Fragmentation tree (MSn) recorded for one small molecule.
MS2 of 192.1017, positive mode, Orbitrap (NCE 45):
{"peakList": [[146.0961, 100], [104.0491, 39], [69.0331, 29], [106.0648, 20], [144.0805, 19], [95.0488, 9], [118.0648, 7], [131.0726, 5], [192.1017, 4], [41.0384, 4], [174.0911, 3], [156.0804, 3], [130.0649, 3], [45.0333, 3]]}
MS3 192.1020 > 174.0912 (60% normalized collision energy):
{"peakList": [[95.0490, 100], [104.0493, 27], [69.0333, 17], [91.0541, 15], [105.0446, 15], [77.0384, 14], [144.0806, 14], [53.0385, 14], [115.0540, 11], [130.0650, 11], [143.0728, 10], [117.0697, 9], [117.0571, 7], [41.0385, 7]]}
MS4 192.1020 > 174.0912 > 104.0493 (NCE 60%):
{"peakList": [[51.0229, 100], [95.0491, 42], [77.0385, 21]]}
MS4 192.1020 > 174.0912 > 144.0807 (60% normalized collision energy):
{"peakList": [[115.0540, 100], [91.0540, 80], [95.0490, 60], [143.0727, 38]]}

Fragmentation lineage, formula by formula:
C11H14NO2+ -(H2O)-> C11H12NO+ -(C4H6O)-> C7H6N+
C11H14NO2+ -(H2O)-> C11H12NO+ -(CH2O)-> C10H10N+
adduct: [M+H]+
formula: C11H13NO2
smiles: C1(C(=O)O)CCN(c2ccccc2)C1
